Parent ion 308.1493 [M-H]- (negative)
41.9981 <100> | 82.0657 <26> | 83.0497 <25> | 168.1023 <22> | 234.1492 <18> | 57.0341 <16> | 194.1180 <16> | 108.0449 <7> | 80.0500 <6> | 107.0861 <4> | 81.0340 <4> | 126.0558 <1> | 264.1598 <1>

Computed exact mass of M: 309.1576
From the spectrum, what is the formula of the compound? C16H23NO5
MS2 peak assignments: 234.1492 C14H20NO2-, 168.1023 C9H14NO2-, 83.0497 C5H7O-, 82.0657 C5H8N-, 41.9981 CNO-
Functional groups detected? carboxylic acid; amide; pyrrolidine
What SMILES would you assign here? O=C(O)C12COCC1CN(C(=O)C1(C3CC3)CCOCC1)C2
MS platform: Orbitrap ID-X
Energy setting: NCE 60%
